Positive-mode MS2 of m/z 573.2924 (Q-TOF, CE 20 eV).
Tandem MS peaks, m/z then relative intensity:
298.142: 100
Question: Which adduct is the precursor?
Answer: [2M+Na]+
Question: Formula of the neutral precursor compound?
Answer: C16H21NO3
Question: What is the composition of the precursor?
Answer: C32H42N2NaO6+
